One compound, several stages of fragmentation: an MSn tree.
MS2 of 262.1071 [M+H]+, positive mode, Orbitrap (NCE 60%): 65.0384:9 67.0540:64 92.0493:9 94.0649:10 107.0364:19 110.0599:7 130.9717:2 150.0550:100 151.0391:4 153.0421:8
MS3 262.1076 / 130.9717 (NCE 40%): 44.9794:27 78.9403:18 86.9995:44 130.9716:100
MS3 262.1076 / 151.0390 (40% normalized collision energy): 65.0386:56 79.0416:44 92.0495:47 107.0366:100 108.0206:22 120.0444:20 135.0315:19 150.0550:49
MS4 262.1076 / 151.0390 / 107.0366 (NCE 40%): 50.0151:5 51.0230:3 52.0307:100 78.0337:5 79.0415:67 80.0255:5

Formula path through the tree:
C14H16NO4+, minus C6H9NO gives C8H7O3+
formula: C14H15NO4
smiles: COc1cc(NC(=O)C2CC=CC2)ccc1C(=O)O
name: 4-(cyclopent-3-ene-1-amido)-2-methoxybenzoic acid
